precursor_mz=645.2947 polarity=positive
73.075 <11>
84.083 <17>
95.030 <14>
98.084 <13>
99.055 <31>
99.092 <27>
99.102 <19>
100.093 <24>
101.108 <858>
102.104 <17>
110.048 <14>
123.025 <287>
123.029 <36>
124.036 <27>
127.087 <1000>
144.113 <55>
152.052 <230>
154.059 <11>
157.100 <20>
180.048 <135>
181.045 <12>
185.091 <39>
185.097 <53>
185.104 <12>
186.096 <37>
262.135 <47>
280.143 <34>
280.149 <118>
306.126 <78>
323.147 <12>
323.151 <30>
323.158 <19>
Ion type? [2M+H]+
What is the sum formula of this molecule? C15H19FN4O3
Which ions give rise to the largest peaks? 323.151 C15H20FN4O3+, 262.135 C14H17FN3O+, 144.113 C6H14N3O+, 127.087 C6H11N2O+, 101.108 C5H13N2+, 99.055 C4H7N2O+
Deduced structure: NC(=O)N1CCCN(C(=O)CNC(=O)c2cccc(F)c2)CC1
Annotated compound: 4-{2-[(3-fluorophenyl)formamido]acetyl}-1,4-diazepane-1-carboxamide
MS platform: Bruker timsTOF Pro 2
Energy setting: 60 eV
CCS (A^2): 230.9
